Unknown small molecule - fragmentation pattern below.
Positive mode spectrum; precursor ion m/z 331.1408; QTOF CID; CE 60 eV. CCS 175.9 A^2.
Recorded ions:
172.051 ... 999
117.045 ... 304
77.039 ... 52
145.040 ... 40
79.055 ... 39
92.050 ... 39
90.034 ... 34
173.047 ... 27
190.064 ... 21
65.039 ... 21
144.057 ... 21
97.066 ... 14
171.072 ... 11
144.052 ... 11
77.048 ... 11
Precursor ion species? [M+H]+. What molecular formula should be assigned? C16H18N4O4. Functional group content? carboxylic acid, amide, benzene ring. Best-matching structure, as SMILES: O=C(NC(C(=O)O)C1CCCOC1)c1ncn(-c2ccccc2)n1. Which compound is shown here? 2-(oxan-3-yl)-2-[(1-phenyl-1H-1,2,4-triazol-3-yl)formamido]acetic acid.
